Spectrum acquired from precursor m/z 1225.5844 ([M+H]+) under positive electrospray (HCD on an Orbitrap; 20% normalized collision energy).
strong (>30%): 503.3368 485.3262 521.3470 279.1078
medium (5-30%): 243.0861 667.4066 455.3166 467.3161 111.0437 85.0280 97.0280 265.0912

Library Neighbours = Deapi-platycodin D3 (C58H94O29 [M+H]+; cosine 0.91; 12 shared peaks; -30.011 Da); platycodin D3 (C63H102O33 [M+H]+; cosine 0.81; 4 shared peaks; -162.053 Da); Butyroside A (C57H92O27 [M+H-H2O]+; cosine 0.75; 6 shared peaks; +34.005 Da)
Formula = C57H92O28
Fragments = 667.4066 C36H59O11+, 279.1078 C11H19O8+, 265.0912 C10H17O8+, 97.0280 C5H5O2+, 85.0280 C4H5O2+
Np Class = Terpenoids / Triterpenoids / Oleanane triterpenoids
Smiles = CC1OC(OC2C(OC(=O)C34CCC(C)(C)CC3C3=CCC5C6(C)CC(O)C(OC7OC(CO)C(O)C(O)C7O)C(CO)(CO)C6CCC5(C)C3(C)CC4O)OCC(O)C2O)C(O)C(O)C1OC1OCC(O)C(OC2OCC(O)(CO)C2O)C1O
Name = Platycodin D
